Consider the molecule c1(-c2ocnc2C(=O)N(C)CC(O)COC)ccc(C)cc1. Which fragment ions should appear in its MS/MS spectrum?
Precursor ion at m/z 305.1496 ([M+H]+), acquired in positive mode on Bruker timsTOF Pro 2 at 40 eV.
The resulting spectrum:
small: 70.0653 [C4H8N+]; 91.0542 [C7H7+]; 131.0497
medium: 103.0544
large: 119.0495; 130.0657 [C9H8N+]; 158.0608 [C10H8NO+]; 186.0558 [C11H8NO2+]
Collision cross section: 169.4
